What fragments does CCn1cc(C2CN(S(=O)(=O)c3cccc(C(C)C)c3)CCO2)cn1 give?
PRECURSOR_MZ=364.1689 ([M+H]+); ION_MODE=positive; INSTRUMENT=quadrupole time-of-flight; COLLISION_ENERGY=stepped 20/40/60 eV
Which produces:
(91.055 m/z, 14) "C7H7+", (95.061 m/z, 5) "C5H7N2+", (97.077 m/z, 8) "C5H9N2+", (107.062 m/z, 5) "C6H7N2+", (109.077 m/z, 7) "C6H9N2+", (119.086 m/z, 15) "C9H11+", (120.058 m/z, 4), (121.077 m/z, 6) "C7H9N2+", (123.092 m/z, 10) "C7H11N2+", (125.072 m/z, 9) "C6H9N2O+", (135.086 m/z, 4), (137.099 m/z, 4), (139.088 m/z, 6) "C7H11N2O+", (150.103 m/z, 46) "C8H12N3+", (167.053 m/z, 4) "C9H11OS+", (180.114 m/z, 12) "C9H14N3O+", (181.122 m/z, 100), (226.090 m/z, 14) "C11H16NO2S+", (268.101 m/z, 6) "C13H18NO3S+", (364.169 m/z, 78) "C18H26N3O3S+"
Ion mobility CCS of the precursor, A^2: 191.5
